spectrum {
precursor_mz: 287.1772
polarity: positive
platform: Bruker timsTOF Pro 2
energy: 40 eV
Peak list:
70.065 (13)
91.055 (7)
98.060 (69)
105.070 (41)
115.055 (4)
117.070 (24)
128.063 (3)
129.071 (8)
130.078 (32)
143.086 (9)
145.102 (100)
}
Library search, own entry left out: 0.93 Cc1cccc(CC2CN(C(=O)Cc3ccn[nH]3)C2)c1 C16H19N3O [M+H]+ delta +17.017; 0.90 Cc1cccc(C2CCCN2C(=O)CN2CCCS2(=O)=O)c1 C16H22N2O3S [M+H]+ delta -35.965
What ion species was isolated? [M+H]+
Neutral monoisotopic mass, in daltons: 286.1681
Possible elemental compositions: C12H25F3N2S (+3.0 ppm), C17H22N2O2 (+6.3 ppm), C7H20F2N8O2 (+7.7 ppm); 17 CHNOPSFCl formulas within 10 ppm
Candidate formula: C17H22N2O2
Annotation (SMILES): Cc1ccc(C2CCCN2C(=O)C2CCCC(=O)N2)cc1
